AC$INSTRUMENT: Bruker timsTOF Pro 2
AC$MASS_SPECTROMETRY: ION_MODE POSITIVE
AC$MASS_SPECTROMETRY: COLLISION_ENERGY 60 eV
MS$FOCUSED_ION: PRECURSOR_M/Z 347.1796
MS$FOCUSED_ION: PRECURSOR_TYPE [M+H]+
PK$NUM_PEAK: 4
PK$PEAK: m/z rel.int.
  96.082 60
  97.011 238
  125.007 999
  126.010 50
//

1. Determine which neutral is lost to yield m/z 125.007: C13H22N2O
2. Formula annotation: C19H26N2O2S
3. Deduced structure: Cc1cc(C(=O)NC2CC3CN(C(=O)CC4CC4(C)C)CC32)cs1
4. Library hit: N-{3-[2-(2,2-dimethylcyclopropyl)acetyl]-3-azabicyclo[3.2.0]heptan-6-yl}-5-methylthiophene-3-carboxamide
